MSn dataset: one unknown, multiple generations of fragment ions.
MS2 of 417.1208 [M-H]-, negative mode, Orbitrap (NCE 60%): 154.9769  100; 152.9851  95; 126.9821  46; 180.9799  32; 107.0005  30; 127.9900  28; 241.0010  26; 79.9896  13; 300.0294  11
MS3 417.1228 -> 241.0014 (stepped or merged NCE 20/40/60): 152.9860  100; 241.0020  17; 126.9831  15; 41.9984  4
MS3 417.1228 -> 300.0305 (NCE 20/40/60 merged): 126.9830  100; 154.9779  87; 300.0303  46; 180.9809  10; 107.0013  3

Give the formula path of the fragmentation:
C21H22ClN2O5- -(C12H16O)-> C9H6ClN2O4-
FORMULA	C21H23ClN2O5
SMILES	COC(=O)C(Cc1ccccc1)NC(=O)c1cnc(OC2CCOCC2)c(Cl)c1
